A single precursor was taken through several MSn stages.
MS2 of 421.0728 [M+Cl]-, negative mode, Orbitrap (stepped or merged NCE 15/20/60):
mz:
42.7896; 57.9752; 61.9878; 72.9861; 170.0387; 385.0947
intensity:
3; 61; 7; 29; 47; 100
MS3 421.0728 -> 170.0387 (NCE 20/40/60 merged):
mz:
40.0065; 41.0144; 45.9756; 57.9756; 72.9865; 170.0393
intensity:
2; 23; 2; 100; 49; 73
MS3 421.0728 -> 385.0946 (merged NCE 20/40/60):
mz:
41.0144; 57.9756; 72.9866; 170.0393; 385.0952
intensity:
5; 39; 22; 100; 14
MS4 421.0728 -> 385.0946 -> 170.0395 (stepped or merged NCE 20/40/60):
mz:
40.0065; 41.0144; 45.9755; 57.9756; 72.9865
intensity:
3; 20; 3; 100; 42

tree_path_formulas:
C16H17ClF3N4O2S- -(ClH)-> C16H16F3N4O2S- -(C10H8F3NO)-> C6H8N3OS-
Q: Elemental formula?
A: C16H17F3N4O2S
Q: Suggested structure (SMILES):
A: C1COC(c2nnc(NC(=O)NC(C)c3cccc(C(F)(F)F)c3)s2)C1
